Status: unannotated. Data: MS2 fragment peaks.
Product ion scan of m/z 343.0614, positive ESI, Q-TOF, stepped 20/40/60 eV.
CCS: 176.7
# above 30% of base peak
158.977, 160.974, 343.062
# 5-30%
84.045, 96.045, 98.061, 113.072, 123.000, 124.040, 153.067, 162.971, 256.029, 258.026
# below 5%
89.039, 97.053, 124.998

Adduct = [M+H]+
Formula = C15H16Cl2N2O3
Smiles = Cc1nc(C)c(C(=O)N(CCO)Cc2ccc(Cl)c(Cl)c2)o1
